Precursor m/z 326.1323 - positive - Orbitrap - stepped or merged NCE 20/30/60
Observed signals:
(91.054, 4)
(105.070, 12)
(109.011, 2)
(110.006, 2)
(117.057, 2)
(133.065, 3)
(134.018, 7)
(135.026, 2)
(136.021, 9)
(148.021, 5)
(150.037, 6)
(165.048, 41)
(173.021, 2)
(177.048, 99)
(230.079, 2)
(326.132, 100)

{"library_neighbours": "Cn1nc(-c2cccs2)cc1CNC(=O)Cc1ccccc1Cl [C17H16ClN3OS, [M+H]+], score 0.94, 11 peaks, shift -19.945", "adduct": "[M+H]+", "neutral_mass": "325.1249", "formula": "C18H19N3OS", "diagnostic_ions": "91.054 = benzyl/tropylium", "rdbe": "11", "smiles": "Cn1nc(-c2cccs2)cc1CNC(=O)CCc1ccccc1"}
